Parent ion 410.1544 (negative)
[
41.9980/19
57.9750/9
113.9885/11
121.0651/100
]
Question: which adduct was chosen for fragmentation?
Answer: [M-H]-
Question: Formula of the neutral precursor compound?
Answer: C22H25N3O3S
Question: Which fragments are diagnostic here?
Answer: 41.9980 = cyanate
Question: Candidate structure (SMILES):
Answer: Cc1cc(C)c(NC(=O)CSc2nnc(COc3c(C)cccc3C)o2)c(C)c1
Question: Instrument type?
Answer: Orbitrap ID-X
Question: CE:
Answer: NCE 60
